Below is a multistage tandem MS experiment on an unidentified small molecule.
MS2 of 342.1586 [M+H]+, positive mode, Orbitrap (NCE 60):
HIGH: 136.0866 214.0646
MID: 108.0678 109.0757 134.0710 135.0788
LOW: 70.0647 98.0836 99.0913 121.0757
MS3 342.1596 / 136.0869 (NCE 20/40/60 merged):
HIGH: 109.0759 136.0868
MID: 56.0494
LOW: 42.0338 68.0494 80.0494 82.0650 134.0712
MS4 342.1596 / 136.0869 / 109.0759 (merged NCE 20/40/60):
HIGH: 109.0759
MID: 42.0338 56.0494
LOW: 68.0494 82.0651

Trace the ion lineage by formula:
C14H24N5O3S+, minus C7H14N2O3S gives C7H10N3+, minus CHN gives C6H9N2+
1. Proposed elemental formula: C14H23N5O3S
2. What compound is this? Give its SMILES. CN1CCN(C(=O)C2c3cnn(C)c3CCN2S(C)(=O)=O)CC1
